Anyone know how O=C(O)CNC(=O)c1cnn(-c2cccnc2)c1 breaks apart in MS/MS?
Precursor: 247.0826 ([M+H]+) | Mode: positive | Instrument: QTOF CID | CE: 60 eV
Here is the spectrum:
78.035 | 0.23 C5H4N+ / 79.042 | 1.00 C5H5N+ / 90.034 | 0.10 / 117.045 | 0.13 / 118.053 | 0.11 / 121.040 | 0.13 / 144.056 | 0.07 C8H6N3+ / 145.040 | 0.71
CCS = 164.8
